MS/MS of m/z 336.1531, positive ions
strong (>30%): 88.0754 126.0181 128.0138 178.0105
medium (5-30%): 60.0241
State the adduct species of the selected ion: [M+H]+. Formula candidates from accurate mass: C14H20F3N3O3 (+0.4 ppm), C16H24ClF2NO2 (-1.6 ppm), C10H19F2N9S (+1.8 ppm), C12H25F3NO4P (-4.5 ppm); 21 CHNOPSFCl formulas within 5 ppm. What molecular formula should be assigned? C14H20F3N3O3. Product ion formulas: 178.0105 C6H3F3NO2+; 88.0754 C4H10NO+. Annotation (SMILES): Cc1noc(C(F)(F)F)c1C(=O)NCC(C)(C)N1CCOCC1. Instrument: Orbitrap ID-X. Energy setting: NCE 60.
